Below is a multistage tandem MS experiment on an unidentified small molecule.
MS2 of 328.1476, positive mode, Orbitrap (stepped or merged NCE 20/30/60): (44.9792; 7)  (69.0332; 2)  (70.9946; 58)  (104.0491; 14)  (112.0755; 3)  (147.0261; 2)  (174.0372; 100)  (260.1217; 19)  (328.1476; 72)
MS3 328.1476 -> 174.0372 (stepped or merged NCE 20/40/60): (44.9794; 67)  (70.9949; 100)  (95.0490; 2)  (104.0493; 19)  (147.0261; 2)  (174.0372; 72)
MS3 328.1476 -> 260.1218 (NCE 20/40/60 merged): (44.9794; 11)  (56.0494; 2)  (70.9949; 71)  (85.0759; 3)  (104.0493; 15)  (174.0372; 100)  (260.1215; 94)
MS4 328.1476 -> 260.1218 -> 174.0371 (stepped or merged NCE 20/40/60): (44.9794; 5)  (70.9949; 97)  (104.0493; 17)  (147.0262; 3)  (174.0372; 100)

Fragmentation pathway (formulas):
C18H22N3OS+ -(C8H14N2O)-> C10H8NS+
C18H22N3OS+ -(C4H4O)-> C14H18N3S+ -(C4H10N2)-> C10H8NS+
{"adduct": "[M+H]+", "formula": "C18H21N3OS", "smiles": "O=C(C1CC1)N1CCN(Cc2csc(-c3ccccc3)n2)CC1", "name": "1-cyclopropanecarbonyl-4-[(2-phenyl-1,3-thiazol-4-yl)methyl]piperazine"}
